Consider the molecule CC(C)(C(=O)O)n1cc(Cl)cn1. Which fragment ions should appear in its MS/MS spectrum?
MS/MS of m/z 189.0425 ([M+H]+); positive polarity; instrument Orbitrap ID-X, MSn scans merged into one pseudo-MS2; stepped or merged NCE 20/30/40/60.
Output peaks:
mz,intensity
41.0260,7
48.9839,8
59.0489,10
68.0368,6
75.9947,26
103.0056,100
143.0369,73
189.0425,21
